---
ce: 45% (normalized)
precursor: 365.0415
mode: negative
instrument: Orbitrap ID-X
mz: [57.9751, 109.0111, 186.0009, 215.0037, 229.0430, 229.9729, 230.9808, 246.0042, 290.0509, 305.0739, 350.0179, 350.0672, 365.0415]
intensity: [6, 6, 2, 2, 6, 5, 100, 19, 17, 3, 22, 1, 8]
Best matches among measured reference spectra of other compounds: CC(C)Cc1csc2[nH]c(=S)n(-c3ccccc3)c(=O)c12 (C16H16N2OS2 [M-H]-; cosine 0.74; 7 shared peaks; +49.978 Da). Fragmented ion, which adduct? [M-H]-. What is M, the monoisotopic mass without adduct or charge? 366.0497. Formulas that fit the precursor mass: C12H17ClFN4O2PS (+1.5 ppm), C15H10F3N4O2P (-1.6 ppm), C19H14N2O2S2 (-2.4 ppm); 87 CHNOPSFCl formulas within 5 ppm. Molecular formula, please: C19H14N2O2S2. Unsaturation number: 14. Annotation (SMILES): COc1ccc(-c2csc3[nH]c(=S)n(-c4ccccc4)c(=O)c23)cc1.
